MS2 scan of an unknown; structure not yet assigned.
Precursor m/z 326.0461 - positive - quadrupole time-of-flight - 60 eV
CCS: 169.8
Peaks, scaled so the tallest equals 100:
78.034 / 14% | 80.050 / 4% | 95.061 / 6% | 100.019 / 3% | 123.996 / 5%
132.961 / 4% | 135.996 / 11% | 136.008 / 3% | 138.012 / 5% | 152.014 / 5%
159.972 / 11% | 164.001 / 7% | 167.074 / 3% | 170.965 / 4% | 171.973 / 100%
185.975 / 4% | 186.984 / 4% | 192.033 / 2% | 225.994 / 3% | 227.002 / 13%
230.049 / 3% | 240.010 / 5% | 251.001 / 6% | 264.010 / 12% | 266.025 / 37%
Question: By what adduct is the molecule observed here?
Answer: [M+H]+
Question: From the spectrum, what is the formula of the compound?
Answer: C14H13Cl2N3O2
Question: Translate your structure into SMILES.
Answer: COC(=O)C1CCn2c(nnc2-c2ccc(Cl)cc2Cl)C1
